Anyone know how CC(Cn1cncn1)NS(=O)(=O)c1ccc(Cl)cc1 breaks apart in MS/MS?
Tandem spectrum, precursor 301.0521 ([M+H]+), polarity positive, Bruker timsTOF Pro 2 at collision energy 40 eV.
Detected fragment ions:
# INTENSE
110.9997 [C6H4Cl+]
# MODERATE
70.0399 [C2H4N3+] 139.0058 174.9620 [C6H4ClO2S+]
# FAINT
75.0227 [C6H3+]
CCS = 165.3
